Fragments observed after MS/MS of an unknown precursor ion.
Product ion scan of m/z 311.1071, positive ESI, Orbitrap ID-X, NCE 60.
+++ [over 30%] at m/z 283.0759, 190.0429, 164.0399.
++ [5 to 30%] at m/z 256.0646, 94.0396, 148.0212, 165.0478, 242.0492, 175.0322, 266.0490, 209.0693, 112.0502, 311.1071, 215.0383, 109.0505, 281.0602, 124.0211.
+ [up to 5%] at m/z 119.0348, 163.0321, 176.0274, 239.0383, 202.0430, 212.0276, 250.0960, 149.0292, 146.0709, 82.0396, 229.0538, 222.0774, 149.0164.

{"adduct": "[M+H]+", "formula": "C15H14N6S", "smiles": "CCn1cnc2c(Nc3ccc4sc(C)nc4c3)ncnc21", "name": "9-ethyl-N-(2-methyl-1,3-benzothiazol-5-yl)-9H-purin-6-amine"}
